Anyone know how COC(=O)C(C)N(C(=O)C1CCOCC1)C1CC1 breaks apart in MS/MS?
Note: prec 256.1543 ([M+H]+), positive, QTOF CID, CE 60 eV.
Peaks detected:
65.0392 18 C5H5+
67.0547 31 C5H7+
69.0593 2
73.0652 6 C4H9O+
83.0499 2 C5H7O+
84.0815 100 C5H10N+
85.0657 9 C5H9O+
Ion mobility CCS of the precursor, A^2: 155.1
